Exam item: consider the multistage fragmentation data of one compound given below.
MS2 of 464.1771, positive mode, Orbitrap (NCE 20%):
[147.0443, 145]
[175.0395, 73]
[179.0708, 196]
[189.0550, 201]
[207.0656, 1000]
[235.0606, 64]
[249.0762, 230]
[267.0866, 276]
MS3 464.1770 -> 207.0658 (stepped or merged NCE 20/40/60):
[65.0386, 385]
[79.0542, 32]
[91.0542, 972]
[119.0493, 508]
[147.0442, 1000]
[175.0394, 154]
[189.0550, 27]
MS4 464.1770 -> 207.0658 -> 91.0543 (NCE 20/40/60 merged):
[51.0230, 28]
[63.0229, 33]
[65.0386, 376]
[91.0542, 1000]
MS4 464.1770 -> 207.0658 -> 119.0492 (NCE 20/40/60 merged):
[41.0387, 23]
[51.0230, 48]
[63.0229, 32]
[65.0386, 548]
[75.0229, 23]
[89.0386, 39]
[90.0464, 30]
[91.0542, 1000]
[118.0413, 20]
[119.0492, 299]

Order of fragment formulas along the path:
C19H30NO12+ -(C8H19NO8)-> C11H11O4+ -(C4H4O4)-> C7H7+
C19H30NO12+ -(C8H19NO8)-> C11H11O4+ -(C3H4O3)-> C8H7O+
Question: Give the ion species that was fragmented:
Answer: [M+NH4]+
Question: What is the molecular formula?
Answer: C19H26O12
Question: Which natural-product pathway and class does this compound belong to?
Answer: Terpenoids; Monoterpenoids; Iridoids monoterpenoids
Question: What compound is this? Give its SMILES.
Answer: COC(=O)C1=COC(OC2OC(CO)C(O)C(O)C2O)C2C(COC(C)=O)=CC(O)C12
Question: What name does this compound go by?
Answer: Daphylloside
Question: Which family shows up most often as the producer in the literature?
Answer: Rubiaceae
